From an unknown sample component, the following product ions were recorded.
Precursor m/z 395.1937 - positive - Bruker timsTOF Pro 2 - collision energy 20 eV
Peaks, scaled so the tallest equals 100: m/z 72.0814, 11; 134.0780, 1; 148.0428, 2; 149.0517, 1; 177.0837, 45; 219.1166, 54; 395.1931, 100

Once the [M+H]+ adduct is accounted for, M = 395.1937 - 1.0073 = 394.1864 Da.
Taking C16H28F2N4O3S from the 90 candidates at 10 ppm (+3.6 ppm error, RDBE 4).
Sub-formulas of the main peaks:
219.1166 C9H19N2O2S+, loss of C7H10F2N2O
177.0837 C7H11F2N2O+, loss of C9H18N2O2S
72.0814 C4H10N+, loss of C12H19F2N3O3S
Parts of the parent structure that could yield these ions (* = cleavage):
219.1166 *N1CCC(S(=O)(=O)N2CCCC2)CC1
177.0837 *C(=O)NC1CCN(CC(F)F)C1
72.0814 *N1CCCC1
The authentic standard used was N-[1-(2,2-difluoroethyl)pyrrolidin-3-yl]-4-(pyrrolidine-1-sulfonyl)piperidine-1-carboxamide, C16H28F2N4O3S, SMILES O=C(NC1CCN(CC(F)F)C1)N1CCC(S(=O)(=O)N2CCCC2)CC1.
